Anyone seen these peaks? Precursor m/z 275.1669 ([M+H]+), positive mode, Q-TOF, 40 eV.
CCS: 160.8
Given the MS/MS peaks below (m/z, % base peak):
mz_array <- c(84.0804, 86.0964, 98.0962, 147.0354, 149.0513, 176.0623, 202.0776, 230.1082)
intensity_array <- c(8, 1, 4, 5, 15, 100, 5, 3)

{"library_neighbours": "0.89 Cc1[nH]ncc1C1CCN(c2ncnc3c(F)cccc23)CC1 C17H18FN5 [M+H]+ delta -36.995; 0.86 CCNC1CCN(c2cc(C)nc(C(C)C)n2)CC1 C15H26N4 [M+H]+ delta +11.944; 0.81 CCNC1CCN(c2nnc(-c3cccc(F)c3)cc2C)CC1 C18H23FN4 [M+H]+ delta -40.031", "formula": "C15H19FN4", "fragments": "202.0776 C11H9FN3+, 176.0623 C9H7FN3+, 149.0513 C8H6FN2+, 147.0354 C8H4FN2+, 84.0804 C5H10N+", "diagnostic_ions": "84.0804 = tetrahydropyridinium (piperidine type)", "groups": "tertiary amine; benzene ring; piperidine; pyrimidine; aryl fluoride", "smiles": "c1(F)cccc2ncnc(N3CCC(N(C)C)CC3)c12"}
